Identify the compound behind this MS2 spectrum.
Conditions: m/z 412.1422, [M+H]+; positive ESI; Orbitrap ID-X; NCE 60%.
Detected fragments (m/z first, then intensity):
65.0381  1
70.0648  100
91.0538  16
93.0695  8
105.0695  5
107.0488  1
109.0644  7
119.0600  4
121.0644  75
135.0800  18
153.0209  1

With [M+H]+ as the ion type, we get M = 412.1422 - 1.0073 = 411.1349.
77 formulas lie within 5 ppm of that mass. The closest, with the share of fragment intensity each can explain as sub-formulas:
C22H22ClN3O3 -0.1 ppm, 100%
C21H22N3O4P +0.3 ppm, 100%
C17H19F2N5O5 -1.2 ppm, 100%
C20H18FN5O4 +1.6 ppm, 100%
C22H22ClN3O3 and C21H22N3O4P tie on the fragments. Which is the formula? C22H22ClN3O3 (-0.1 ppm, RDBE 13).
Annotated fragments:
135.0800 C9H11O+, loss of C13H12ClN3O2
121.0644 C8H9O+, loss of C14H14ClN3O2
93.0695 C7H9+, loss of C15H14ClN3O3
91.0538 C7H7+, loss of C15H16ClN3O3; benzyl/tropylium
70.0648 C4H8N+, loss of C18H15ClN2O3; pyrrolinium (proline/pyrrolidine immonium)
Top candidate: 1-{2-[3-(3-CHLOROPHENYL)-1,2,4-OXADIAZOL-5-YL]PYRROLIDIN-1-YL}-3-(2-METHOXYPHENYL)PROPAN-1-ONE, C22H22ClN3O3, SMILES c1ccc(Cl)cc1-c1noc(C2CCCN2C(=O)CCc2ccccc2OC)n1
